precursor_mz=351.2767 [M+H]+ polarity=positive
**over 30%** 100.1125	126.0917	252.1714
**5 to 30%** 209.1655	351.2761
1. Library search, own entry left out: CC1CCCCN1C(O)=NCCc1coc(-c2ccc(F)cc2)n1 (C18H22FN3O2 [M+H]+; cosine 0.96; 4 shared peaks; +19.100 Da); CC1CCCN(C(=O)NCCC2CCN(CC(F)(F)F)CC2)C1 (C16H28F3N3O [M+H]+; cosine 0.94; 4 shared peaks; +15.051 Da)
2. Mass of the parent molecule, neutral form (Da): 350.2682
3. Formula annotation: C19H34N4O2
4. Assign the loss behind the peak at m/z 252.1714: C6H13N
5. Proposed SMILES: CC1CCN(C(=O)NCC(NC(=O)N2CCC(C)CC2)C2CC2)CC1
6. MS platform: Bruker timsTOF Pro 2
7. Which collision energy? 20 eV
8. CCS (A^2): 195.7
